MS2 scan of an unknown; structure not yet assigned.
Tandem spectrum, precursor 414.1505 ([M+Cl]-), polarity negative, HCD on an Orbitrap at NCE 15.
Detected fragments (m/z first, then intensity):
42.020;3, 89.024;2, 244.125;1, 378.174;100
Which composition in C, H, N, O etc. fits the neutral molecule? C21H22FN5O. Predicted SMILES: O=C(CCc1cncnc1)N1CCCCC1c1ncc(-c2cccc(F)c2)[nH]1. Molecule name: 1-{2-[4-(3-fluorophenyl)-1H-imidazol-2-yl]piperidin-1-yl}-3-(pyrimidin-5-yl)propan-1-one.
